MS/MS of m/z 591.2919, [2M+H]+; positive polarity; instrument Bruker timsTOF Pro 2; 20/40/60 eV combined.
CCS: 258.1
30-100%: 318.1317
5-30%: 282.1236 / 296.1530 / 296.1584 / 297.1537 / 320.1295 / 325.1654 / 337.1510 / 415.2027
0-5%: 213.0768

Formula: C16H17N5O
Name: 2-(2-methoxyphenyl)-1-{[1,2,4]triazolo[4,3-b]pyridazin-6-yl}pyrrolidine
Smiles: COc1ccccc1C1CCCN1c1ccc2nncn2n1
